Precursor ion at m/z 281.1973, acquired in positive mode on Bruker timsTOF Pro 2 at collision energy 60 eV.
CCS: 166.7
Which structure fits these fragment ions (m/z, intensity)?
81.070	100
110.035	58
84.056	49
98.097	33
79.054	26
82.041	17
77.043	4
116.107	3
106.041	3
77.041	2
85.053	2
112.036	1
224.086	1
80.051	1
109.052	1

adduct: [M+H]+
precursor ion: C14H25N4O2+
fragments: 110.035 C4H4N3O+, 98.097 C6H12N+, 84.056 C3H6N3+, 81.070 C6H9+, 79.054 C6H7+
formula: C14H24N4O2
groups: alcohol; urea; pyrazole
smiles: CC(C)(C)n1nccc1NC(=O)NC1CCCCC1O
